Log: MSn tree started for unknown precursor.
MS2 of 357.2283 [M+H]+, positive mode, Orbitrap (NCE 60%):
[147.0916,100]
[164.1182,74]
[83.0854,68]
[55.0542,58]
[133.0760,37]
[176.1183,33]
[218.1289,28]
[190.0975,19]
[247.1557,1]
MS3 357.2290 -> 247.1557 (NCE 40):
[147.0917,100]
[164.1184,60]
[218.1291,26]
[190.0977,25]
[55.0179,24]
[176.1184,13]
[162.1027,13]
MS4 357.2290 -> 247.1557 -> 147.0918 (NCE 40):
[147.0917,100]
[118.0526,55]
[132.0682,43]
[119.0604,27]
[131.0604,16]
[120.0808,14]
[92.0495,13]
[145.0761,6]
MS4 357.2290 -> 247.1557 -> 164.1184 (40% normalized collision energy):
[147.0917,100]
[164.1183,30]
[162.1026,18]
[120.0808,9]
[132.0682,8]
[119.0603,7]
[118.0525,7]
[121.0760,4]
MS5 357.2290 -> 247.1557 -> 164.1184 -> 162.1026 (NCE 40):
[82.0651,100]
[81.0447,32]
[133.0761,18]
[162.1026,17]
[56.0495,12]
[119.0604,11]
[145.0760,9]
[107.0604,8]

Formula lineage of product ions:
C20H29N4O2+ -(C7H10O)-> C13H19N4O+ -(C4H8N2O)-> C9H11N2+
C20H29N4O2+ -(C7H10O)-> C13H19N4O+ -(C4H5NO)-> C9H14N3+ -(H2)-> C9H12N3+
Molecular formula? C20H28N4O2
Resolved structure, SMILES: C1CC(c2ccncn2)CCN1C(=O)C1CN(C(=O)C2CCCCC2)C1
